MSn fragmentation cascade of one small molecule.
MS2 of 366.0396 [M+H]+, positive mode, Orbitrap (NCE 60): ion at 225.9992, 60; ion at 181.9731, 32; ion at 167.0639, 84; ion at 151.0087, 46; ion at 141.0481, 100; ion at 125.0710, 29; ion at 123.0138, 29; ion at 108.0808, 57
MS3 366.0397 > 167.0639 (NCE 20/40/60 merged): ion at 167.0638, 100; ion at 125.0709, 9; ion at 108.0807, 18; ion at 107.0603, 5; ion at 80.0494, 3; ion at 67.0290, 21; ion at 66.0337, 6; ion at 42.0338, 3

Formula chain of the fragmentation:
C15H16N3O2S3+ -(C7H5NO2S2)-> C8H11N2S+
FORMULA	C15H15N3O2S3
SMILES	Cc1cc(C)nc(SCCS(=O)(=O)c2nc3ccccc3s2)n1
